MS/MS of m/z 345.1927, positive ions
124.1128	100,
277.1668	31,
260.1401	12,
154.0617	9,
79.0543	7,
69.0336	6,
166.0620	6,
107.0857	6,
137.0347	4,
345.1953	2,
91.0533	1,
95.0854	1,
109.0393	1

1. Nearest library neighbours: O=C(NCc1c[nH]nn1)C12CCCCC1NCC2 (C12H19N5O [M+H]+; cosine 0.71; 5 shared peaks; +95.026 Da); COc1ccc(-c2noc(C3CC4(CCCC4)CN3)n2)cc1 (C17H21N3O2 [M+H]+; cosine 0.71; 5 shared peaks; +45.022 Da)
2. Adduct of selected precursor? [M+H]+
3. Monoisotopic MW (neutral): 344.1848
4. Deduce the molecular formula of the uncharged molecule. C18H24N4O3
5. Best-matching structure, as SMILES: Cc1nc(C(=O)NCC2CC3CCC(C2)N3C(=O)C2CC2)cc(=O)[nH]1
6. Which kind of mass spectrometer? Bruker timsTOF Pro 2
7. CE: 40 eV
8. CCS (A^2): 185.4
